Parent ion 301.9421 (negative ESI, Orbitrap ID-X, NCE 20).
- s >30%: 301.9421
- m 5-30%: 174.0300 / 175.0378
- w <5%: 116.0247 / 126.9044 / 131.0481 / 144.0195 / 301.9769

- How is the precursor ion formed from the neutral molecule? [M-H]-
- Which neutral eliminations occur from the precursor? I (an iodine radical) to 175.0378; HI (hydrogen iodide) to 174.0300
- Chemical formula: C8H6IN3O2
- What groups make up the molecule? ester; methoxy; pyridine; pyrazole
- Annotated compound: METHYL 3-IODO-1H-PYRAZOLO[3,4-B]PYRIDINE-5-CARBOXYLATE
- Which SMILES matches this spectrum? COC(=O)c1cnc2n[nH]c(I)c2c1
